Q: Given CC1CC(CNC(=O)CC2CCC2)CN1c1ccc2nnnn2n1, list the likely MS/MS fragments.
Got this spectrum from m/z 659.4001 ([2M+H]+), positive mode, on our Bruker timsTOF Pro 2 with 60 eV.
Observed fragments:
intense: 161.1082 [C10H13N2+] 330.2048 [C16H24N7O+] | moderate: 134.0973 [C9H12N+] 149.1088 [C9H13N2+] 178.1351 194.1548 [C12H20NO+] 209.1656 [C12H21N2O+] 274.1922 | faint: 81.0694 [C6H9+] 83.0608 84.0813 [C5H10N+] 95.0609 96.0817 [C6H10N+] 98.0970 [C6H12N+] 146.0847 [C9H10N2+] 189.1145 247.1806
